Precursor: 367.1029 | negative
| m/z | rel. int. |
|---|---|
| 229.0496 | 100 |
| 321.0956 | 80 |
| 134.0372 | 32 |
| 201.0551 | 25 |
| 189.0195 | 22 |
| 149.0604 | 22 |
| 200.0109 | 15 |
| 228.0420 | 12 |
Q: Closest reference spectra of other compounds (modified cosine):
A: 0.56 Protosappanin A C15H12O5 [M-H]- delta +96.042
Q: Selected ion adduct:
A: [M+HCOO]-
Q: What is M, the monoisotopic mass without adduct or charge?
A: 322.1053
Q: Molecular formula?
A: C16H18O7
Q: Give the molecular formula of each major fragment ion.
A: 321.0956 C16H17O7-; 229.0496 C13H9O4-; 201.0551 C12H9O3-; 189.0195 C10H5O4-; 134.0372 C8H6O2-
Q: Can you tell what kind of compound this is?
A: Organoheterocyclic compounds > Naphthopyrans > Naphthopyranones
Q: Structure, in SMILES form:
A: CC1OC(CCO)CC2(O)C(=O)c3cccc(O)c3C(=O)C12O
Q: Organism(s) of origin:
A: Streptomyces hebeiensis
Q: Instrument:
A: Orbitrap ID-X, MSn scans merged into one pseudo-MS2
Q: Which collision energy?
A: NCE 20/30/40/60 merged
